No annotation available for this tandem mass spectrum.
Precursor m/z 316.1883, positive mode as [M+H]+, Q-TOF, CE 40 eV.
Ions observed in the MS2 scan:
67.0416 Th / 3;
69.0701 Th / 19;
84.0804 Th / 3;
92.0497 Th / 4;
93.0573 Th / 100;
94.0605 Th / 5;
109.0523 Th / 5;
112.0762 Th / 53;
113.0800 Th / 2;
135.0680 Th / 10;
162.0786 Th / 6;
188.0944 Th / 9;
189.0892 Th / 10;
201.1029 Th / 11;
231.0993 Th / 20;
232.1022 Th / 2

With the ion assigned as [M+H]+, the free molecule has mass 316.1883 - 1.0073 = 315.1810.
21 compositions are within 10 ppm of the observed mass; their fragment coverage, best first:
C15H21N7O +0.8 ppm, 96%
C13H26N5O2P -4.4 ppm, 94%
C14H26ClN5O -5.0 ppm, 92%
C15H21N7O accounts for the largest share of fragment intensity and is selected (+0.8 ppm, RDBE 9).
Breaking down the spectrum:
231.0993 C10H11N6O+, loss of piperidine (C5H11N)
189.0892 C8H9N6+, loss of C7H13NO
112.0762 C6H10NO+, loss of C9H12N6
93.0573 C6H7N+, loss of C9H15N6O
69.0701 C5H9+, loss of C10H13N7O
Putative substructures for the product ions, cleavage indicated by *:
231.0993 *C(=O)N1CCN(c2ncnc3nc[nH]c23)CC1
112.0762 *C(=O)N1CCCCC1
69.0701 *CCCCC*
So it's O=C(N1CCCCC1)N1CCN(c2ncnc3nc[nH]c23)CC1, which fits C15H21N7O.
